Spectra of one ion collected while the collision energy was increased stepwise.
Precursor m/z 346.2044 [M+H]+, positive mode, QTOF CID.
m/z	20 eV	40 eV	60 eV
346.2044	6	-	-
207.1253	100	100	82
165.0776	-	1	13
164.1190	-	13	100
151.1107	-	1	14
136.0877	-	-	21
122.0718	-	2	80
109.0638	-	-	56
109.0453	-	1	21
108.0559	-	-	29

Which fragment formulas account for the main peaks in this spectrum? 207.1253 C10H15N4O+; 165.0776 C7H9N4O+; 122.0718 C6H8N3+; 109.0453 C7H6F+; 108.0559 C5H6N3+
Chemical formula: C18H24FN5O
Structure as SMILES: N(CCc1nnc2n1CCCCC2)C(=O)N(C)Cc1ccc(F)cc1
Exam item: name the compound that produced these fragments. 1-[(4-fluorophenyl)methyl]-1-methyl-3-(2-{5H,6H,7H,8H,9H-[1,2,4]triazolo[4,3-a]azepin-3-yl}ethyl)urea
